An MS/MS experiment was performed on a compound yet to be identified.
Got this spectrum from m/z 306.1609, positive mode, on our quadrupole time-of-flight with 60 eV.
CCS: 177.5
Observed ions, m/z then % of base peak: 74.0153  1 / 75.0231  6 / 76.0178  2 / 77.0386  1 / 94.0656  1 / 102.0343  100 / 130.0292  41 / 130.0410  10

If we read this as [M+H]+, the neutral should be 306.1609 - 1.0073 = 305.1536 Da.
Q: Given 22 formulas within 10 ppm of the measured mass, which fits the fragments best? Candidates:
C16H20FN3O2 -1.1 ppm, 100%
C19H19N3O +2.7 ppm, 100%
C12H16FN9 +7.7 ppm, 100%
Both C19H19N3O and C12H16FN9 account for the product ions equally. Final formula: C19H19N3O (+2.7 ppm, RDBE 12).
Here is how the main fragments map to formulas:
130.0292 C8H4NO+, loss of C11H16N2
102.0343 C7H4N+, loss of C12H16N2O
75.0231 C6H3+, loss of C13H17N3O
Putative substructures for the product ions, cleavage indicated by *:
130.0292 *C(=O)c1ccc(C#N)cc1
102.0343 *c1ccc(C#N)cc1
75.0231 *c1ccccc1
Pretty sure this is N#Cc1ccc(C(=O)N2CCC(Nc3ccccc3)CC2)cc1 - formula checks out as C19H19N3O.
